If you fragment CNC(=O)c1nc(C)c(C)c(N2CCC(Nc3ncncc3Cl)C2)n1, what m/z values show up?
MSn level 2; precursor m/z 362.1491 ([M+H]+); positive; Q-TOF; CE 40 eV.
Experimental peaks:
154.0181 <220> (C6H5ClN3+), 163.0992 <129>, 174.1038 <293>, 176.1194 <149>, 182.0489 <1000> (C8H9ClN3+), 215.1302 <162>, 233.1410 <321> (C12H17N4O+), 362.1503 <108> (C16H21ClN7O+)
CCS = 188.9
